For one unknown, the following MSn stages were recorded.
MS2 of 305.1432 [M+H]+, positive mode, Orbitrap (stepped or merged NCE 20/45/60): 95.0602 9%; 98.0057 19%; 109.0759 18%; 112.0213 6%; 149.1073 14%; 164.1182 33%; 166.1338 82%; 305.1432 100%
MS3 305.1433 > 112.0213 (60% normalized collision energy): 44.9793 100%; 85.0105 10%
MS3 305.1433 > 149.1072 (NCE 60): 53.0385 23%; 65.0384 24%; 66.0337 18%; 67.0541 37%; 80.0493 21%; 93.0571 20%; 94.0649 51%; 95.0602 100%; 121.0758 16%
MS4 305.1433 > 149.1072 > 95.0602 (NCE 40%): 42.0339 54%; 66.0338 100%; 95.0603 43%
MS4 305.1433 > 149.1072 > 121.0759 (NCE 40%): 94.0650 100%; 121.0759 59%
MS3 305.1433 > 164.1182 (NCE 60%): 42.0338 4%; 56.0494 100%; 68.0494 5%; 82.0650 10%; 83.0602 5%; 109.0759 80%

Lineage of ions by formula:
C15H21N4OS+ -(C10H15N3O)-> C5H6NS+
C15H21N4OS+ -(C6H8N2OS)-> C9H13N2+ -(C4H6)-> C5H7N2+
C15H21N4OS+ -(C6H8N2OS)-> C9H13N2+ -(C2H4)-> C7H9N2+
C15H21N4OS+ -(C6H7NOS)-> C9H14N3+
Formula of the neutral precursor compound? C15H20N4OS. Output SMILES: Cc1cc(C2CCN(C(=O)CCc3cncs3)CC2)n[nH]1.
